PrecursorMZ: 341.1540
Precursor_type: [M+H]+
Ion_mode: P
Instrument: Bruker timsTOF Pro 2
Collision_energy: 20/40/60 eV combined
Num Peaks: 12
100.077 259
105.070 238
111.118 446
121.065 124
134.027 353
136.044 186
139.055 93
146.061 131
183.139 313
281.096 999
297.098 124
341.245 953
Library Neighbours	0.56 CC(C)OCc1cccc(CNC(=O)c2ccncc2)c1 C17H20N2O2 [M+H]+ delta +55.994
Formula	C16H24N2O4S
Fragments	281.096 C13H17N2O3S+; 134.027 C4H8NO2S+; 100.077 C5H10NO+
Rdbe	6
Smiles	CC(C)OCc1cccc(CNC(=O)N2CCS(=O)(=O)CC2)c1
